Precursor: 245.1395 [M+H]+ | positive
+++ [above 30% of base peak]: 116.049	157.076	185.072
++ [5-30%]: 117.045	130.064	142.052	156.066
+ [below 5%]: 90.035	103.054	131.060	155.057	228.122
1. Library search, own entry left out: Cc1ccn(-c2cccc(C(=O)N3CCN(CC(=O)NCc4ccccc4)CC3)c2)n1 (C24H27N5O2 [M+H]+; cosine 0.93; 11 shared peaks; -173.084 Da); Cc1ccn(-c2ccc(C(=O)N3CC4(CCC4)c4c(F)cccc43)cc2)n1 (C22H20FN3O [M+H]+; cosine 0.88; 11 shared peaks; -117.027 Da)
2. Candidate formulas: C13H16N4O (-0.8 ppm), C8H16F4N4 (+4.6 ppm), C11H21N2O2P (-7.5 ppm); 8 CHNOPSFCl formulas within 10 ppm
3. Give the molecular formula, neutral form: C13H16N4O
4. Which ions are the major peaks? 185.072 C11H9N2O+, 157.076 C10H9N2+, 156.066 C10H8N2+, 142.052 C9H6N2+, 130.064 C9H8N+, 116.049 C8H6N+, 90.035 C6H4N+
5. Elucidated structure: Cc1ccn(-c2cccc(C(=O)NCCN)c2)n1
6. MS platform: Bruker timsTOF Pro 2
7. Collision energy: 40 eV
8. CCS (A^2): 167.0
